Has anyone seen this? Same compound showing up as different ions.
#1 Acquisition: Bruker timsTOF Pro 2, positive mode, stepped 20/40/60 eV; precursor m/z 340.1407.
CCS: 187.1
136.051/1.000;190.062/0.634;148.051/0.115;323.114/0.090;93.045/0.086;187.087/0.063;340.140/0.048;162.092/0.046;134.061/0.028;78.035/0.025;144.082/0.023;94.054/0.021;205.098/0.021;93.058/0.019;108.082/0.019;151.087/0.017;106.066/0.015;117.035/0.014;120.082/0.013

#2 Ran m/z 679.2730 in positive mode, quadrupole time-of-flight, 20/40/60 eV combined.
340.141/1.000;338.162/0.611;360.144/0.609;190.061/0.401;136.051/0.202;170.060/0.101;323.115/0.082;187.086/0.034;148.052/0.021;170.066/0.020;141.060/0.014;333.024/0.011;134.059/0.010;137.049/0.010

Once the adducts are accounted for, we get 339.1334 from 340.1407 as [M+H]+; 339.1329 from 679.2730 as [2M+H]+.
Formula: C17H17N5O3
Fragments: from the [2M+H]+ precursor, 340.141 C17H18N5O3+; 323.115 C17H15N4O3+; 190.061 C9H8N3O2+; 170.060 C11H8NO+; 136.051 C6H6N3O+
Smiles: Cc1cc(C(N)=O)ccc1NC(=O)CCn1nc2ccccn2c1=O
